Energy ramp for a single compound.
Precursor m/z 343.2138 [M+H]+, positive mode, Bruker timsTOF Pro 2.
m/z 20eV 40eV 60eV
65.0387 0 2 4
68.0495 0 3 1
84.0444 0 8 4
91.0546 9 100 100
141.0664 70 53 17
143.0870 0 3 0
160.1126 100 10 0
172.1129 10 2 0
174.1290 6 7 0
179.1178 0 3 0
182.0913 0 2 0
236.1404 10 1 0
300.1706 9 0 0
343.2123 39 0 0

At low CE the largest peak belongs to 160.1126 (C11H14N+); by high CE, 91.0546 (C7H7+) is largest.
Write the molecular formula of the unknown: C19H26N4O2. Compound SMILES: CN(CC1CCN(Cc2ccccc2)C1)c1cc(=O)n(C)c(=O)n1C. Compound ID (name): 6-{[(1-benzylpyrrolidin-3-yl)methyl](methyl)amino}-1,3-dimethyl-1,2,3,4-tetrahydropyrimidine-2,4-dione.
